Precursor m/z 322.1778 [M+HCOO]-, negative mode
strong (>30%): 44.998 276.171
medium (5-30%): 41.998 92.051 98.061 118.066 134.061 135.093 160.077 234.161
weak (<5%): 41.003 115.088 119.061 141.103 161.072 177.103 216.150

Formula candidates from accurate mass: C15H23N3O2 (+2.1 ppm), C12H24FN3O3 (-2.1 ppm), C14H28ClNO2 (-4.5 ppm); 5 CHNOPSFCl formulas within 5 ppm. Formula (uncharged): C15H23N3O2. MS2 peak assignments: 276.171 C15H22N3O2-, 234.161 C13H20N3O-, 160.077 C10H10NO-, 134.061 C8H8NO-, 118.066 C8H8N-, 98.061 C5H8NO-, 92.051 C6H6N-, 41.998 CNO-. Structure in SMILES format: CNCCCC(=O)NC(C)c1cccc(NC(C)=O)c1. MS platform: Orbitrap ID-X, MSn scans merged into one pseudo-MS2. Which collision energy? merged NCE 15/20/40/60.
